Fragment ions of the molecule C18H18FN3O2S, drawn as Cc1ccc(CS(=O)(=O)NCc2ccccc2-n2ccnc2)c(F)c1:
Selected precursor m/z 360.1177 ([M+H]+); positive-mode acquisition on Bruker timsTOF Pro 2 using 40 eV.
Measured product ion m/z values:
# Product m/z	Rel. Int. (%)
103.055	5.9
123.061	100.0
130.066	4.4
144.070	2.1
155.061	3.3
157.077	21.9
169.064	2.4
169.077	3.4
170.073	4.7
172.088	53.0
174.103	5.1
220.055	4.5
CCS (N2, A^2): 179.3
